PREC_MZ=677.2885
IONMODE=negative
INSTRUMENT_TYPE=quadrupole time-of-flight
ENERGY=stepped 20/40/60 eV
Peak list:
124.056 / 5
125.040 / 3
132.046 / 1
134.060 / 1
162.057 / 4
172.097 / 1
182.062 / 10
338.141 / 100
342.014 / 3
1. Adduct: [2M-H]-
2. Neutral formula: C17H22FNO5
3. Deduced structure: Cc1ccc(F)c(OCC(=O)NCC(C(=O)O)C2CCOCC2)c1
